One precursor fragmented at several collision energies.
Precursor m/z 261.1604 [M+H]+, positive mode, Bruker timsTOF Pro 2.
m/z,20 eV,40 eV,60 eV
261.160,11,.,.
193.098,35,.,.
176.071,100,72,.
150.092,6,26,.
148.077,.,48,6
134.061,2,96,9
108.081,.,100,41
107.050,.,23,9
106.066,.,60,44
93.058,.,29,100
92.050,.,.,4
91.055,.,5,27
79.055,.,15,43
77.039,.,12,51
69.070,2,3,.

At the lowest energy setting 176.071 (C10H10NO2+) is the base peak; at the highest, 93.058 (C6H7N+) is.
{"formula": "C15H20N2O2", "smiles": "CC(=O)Nc1cccc(C(=O)NC2(C)CCC2)c1C", "name": "3-acetamido-2-methyl-N-(1-methylcyclobutyl)benzamide"}
